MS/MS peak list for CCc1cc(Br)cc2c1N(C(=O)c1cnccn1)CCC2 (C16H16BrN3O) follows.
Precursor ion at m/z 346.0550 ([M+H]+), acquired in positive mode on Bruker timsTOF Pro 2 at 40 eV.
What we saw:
79.030 66 = C4H3N2+
107.024 13 = C5H3N2O+
160.113 18 = C11H14N+
188.108 76 = C12H14NO+
224.008 42 = C10H11BrN+
238.024 16 = C11H13BrN+
239.031 100 = C11H14BrN+
240.027 28
252.114 13 = C15H14N3O+
267.137 13 = C16H17N3O+
CCS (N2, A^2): 167.8
